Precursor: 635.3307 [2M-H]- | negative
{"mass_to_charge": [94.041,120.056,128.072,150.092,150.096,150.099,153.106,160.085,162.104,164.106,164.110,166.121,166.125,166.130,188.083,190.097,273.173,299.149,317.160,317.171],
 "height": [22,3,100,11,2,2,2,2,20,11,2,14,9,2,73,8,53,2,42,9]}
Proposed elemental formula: C16H22N4O3. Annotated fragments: 317.160 C16H21N4O3-, 273.173 C15H21N4O-, 188.083 C10H10N3O-, 166.125 C10H16NO-, 162.104 C9H12N3-, 150.092 C9H12NO-, 128.072 C6H10NO2-, 94.041 C4H4N3-. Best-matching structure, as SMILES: C(=O)(O)C1CCCCN1C(=O)C1CCN(c2cnccn2)CC1. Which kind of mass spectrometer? Bruker timsTOF Pro 2. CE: 60 eV. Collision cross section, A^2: 253.4.
